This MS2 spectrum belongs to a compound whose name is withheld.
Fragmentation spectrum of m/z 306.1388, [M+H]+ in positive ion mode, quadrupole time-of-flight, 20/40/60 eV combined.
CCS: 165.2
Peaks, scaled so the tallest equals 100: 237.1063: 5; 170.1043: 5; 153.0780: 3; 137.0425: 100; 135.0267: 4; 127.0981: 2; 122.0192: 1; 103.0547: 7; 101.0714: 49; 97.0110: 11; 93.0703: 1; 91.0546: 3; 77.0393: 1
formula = C14H19N5OS
smiles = CC(Cn1cncn1)NC(=O)NC1CCCc2sccc21
